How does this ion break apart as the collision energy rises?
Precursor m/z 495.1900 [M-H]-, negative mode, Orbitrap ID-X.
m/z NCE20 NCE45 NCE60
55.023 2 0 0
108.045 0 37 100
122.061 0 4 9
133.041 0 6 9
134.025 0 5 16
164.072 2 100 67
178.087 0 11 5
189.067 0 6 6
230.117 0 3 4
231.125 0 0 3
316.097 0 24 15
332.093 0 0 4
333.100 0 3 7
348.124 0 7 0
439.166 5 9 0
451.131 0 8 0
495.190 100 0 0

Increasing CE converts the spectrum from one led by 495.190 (C25H28ClN6O3-) to one led by 108.045 (C6H6NO-).
formula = C25H29ClN6O3
smiles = CCC(=O)Nc1cccc(Oc2nc(Nc3ccc(N4CCN(C)CC4)cc3OC)ncc2Cl)c1
